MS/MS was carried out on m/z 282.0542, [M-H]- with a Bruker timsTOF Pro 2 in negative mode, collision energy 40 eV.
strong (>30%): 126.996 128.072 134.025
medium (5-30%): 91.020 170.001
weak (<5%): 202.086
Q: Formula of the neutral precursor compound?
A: C13H14ClNO4
Q: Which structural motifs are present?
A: carboxylic acid; amide; phenol; benzene ring; aryl chloride
Q: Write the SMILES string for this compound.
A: O=C(NC1CCCC1C(=O)O)c1ccc(O)c(Cl)c1
